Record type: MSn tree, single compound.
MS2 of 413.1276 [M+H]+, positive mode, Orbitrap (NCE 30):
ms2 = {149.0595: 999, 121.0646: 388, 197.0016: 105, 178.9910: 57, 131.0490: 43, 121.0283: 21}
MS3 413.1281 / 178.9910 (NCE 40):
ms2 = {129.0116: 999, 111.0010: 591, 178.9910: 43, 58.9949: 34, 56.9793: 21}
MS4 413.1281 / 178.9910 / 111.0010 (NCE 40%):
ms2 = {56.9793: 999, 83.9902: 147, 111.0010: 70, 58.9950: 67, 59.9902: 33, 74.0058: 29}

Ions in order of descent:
C20H21N4O4S+, minus C13H18N2O2 gives C7H3N2O2S+
Formula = C20H20N4O4S
Smiles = CCOc1ccccc1C(=O)N1CCN(C(=O)c2cnc3sccn3c2=O)CC1
